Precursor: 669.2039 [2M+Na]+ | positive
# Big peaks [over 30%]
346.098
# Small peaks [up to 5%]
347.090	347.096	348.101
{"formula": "C15H15F2N3O3", "instrument": "Bruker timsTOF Pro 2", "collision_energy": "20 eV", "ccs": "242.2"}
